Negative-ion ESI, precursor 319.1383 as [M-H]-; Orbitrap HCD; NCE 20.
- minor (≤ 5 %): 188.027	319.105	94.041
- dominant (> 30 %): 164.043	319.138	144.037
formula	C13H19F3N4O2
fragments	164.043 C5H5F3N3-; 144.037 C5H4F2N3-
smiles	CC1(C)CC(NC(=O)Nc2cnn(CC(F)(F)F)c2)CCO1
